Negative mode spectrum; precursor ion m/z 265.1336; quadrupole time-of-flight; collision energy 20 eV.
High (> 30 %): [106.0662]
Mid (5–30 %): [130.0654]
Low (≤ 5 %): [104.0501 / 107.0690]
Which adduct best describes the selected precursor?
[M-H]-
Suggest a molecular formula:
C17H18N2O
Structure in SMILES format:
Cc1ccc(NC(=O)NC2CCc3ccccc32)cc1
